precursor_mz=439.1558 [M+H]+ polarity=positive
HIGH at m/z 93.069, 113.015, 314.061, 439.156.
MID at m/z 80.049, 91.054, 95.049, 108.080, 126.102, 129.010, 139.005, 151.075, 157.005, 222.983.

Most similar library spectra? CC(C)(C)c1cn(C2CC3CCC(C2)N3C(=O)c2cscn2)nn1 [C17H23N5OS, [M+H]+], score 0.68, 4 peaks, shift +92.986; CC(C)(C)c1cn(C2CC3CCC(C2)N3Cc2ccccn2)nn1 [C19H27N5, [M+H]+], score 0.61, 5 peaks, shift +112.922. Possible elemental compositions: C20H27ClN4O3S (-1.6 ppm), C21H22N6O3S (+2.5 ppm), C15H30ClF2N2O6P (-2.9 ppm), C17H22N6O8 (-3.2 ppm), C20H23F5O5 (+4.5 ppm); 127 CHNOPSFCl formulas within 5 ppm. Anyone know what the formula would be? C20H27ClN4O3S. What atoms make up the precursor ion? C20H28ClN4O3S+. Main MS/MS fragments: 314.061 C14H17ClNO3S+; 129.010 C6H6ClO+; 126.102 C6H12N3+; 113.015 C6H6Cl+; 108.080 C7H10N+; 93.069 C7H9+; 91.054 C7H7+; 80.049 C5H6N+. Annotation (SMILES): COc1ccc(Cl)cc1S(=O)(=O)N1C2CCC1CC(n1cc(C(C)(C)C)nn1)C2. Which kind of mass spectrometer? Orbitrap ID-X. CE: stepped or merged NCE 20/30/60.
